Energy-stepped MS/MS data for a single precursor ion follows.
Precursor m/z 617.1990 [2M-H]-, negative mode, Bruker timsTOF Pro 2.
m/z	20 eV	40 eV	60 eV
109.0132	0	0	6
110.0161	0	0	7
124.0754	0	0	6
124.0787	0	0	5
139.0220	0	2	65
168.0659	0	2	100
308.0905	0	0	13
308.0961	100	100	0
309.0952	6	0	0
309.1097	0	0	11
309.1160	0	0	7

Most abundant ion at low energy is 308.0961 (C15H18NO4S-); at high energy it is 168.0659 (C8H10NO3-).
Question: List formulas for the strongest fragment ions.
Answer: 308.0961 C15H18NO4S-; 168.0659 C8H10NO3-; 139.0220 C7H7OS-
Question: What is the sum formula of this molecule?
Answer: C15H19NO4S
Question: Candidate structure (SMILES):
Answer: O=C(NC1CCC(C(=O)O)CC1)c1cc2c(s1)CCOC2
